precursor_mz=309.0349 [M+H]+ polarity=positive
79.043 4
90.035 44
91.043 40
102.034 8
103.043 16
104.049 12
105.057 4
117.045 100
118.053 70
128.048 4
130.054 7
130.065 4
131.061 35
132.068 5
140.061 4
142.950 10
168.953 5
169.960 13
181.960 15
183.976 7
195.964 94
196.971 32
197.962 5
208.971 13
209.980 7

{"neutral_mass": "308.0273", "formula": "C12H13BrN4O", "precursor_ion": "C12H14BrN4O+", "fragments": "118.053 C7H6N2+; 117.045 C7H5N2+; 79.043 C5H5N+", "smiles": "Brc1cncc(-c2cn(CC3CCOC3)nn2)c1", "instrument": "Bruker timsTOF Pro 2", "collision_energy": "60 eV", "ccs": "167.3"}
